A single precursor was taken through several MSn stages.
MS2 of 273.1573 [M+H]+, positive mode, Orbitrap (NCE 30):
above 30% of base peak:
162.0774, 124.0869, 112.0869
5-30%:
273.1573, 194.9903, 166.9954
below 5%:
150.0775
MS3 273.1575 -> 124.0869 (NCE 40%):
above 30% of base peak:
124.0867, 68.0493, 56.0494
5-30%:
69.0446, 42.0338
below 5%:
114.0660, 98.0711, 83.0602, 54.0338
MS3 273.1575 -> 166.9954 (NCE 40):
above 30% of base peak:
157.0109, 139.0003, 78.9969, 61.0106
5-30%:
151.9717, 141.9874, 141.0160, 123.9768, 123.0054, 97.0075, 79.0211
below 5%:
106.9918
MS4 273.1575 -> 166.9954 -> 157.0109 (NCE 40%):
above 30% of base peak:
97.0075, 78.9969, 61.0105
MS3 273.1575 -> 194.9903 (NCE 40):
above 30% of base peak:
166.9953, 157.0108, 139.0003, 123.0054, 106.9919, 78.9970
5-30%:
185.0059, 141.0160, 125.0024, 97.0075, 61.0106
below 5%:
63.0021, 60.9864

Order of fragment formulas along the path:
C12H17N8+ -(C6H7N5)-> C6H10N3+
Q: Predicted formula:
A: C12H16N8
Q: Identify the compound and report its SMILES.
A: Cc1cc(NCCc2nnc(C)n2C)n2ncnc2n1
